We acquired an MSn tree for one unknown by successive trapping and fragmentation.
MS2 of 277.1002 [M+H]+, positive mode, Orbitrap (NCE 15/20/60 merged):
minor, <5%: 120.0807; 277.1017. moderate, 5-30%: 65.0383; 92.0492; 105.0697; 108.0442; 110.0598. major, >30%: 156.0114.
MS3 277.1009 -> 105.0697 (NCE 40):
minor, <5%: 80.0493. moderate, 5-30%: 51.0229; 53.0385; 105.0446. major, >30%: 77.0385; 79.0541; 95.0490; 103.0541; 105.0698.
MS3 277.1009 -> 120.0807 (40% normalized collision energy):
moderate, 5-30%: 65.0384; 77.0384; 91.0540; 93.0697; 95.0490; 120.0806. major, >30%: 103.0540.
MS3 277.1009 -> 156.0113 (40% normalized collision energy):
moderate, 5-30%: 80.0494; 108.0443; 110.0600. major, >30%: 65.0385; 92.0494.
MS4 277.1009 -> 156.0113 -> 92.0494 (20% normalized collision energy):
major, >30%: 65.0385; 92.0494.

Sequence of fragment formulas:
C14H17N2O2S+ -(C6H8N2O2S)-> C8H9+
C14H17N2O2S+ -(C6H7NO2S)-> C8H10N+
C14H17N2O2S+ -(C8H11N)-> C6H6NO2S+ -(O2S)-> C6H6N+
formula	C14H16N2O2S
class	Benzenoids > Benzene and substituted derivatives > Benzenesulfonamides
smiles	Nc1ccc(S(=O)(=O)NCCc2ccccc2)cc1
